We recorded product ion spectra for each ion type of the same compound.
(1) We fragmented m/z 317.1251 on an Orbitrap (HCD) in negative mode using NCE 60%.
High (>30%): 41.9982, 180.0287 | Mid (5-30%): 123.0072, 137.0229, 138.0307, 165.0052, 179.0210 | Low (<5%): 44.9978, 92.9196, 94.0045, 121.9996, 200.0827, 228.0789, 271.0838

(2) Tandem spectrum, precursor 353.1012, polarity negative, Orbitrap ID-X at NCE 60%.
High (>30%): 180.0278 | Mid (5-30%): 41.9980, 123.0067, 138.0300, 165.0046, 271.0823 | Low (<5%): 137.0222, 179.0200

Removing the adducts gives 318.1324 from 317.1251 as [M-H]-, 318.1318 from 353.1012 as [M+Cl]-.
1. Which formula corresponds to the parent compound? C15H18N4O4
2. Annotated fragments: from the [M-H]- precursor, 180.0287 C6H4N4O3-; 138.0307 C5H4N3O2-; 137.0229 C5H3N3O2-; 123.0072 C4HN3O2-; 41.9982 CNO-
3. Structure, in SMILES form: CCOC(=O)N(C)c1c(N)n(Cc2ccccc2)c(=O)[nH]c1=O
